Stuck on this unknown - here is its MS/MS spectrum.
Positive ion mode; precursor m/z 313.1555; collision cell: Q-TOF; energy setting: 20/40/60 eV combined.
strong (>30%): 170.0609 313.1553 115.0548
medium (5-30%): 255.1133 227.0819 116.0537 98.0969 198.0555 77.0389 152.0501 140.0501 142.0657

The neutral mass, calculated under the [M+H]+ assumption, is 313.1555 - 1.0073 = 312.1482 Da.
Entry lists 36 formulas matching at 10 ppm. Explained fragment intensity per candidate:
C9H22FN6O3P +2.3 ppm, 77%
C18H20N2O3 +2.7 ppm, 96%
C8H18F2N8O3 +3.9 ppm, 93%
Final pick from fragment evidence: C18H20N2O3, at +2.7 ppm, RDBE 10.
Key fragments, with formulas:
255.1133 C15H15N2O2+, loss of C3H6O
227.0819 C13H11N2O2+, loss of C5H10O
198.0555 C12H8NO2+, loss of C6H13NO
170.0609 C11H8NO+, loss of C7H13NO2
152.0501 C11H6N+, loss of C7H15NO3
142.0657 C10H8N+, loss of C8H13NO3
140.0501 C10H6N+, loss of C8H15NO3
98.0969 C6H12N+, loss of C12H9NO3
77.0389 C6H5+, loss of C12H16N2O3; phenyl
Annotation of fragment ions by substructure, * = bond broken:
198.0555 *C(=O)c1cc(Oc2ccccc2)ccn1
170.0609 *c1cc(Oc2ccccc2)ccn1
77.0389 *c1ccccc1
With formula C18H20N2O3, the structure that explains the spectrum is CC1CN(C(=O)c2cc(Oc3ccccc3)ccn2)CCCO1.
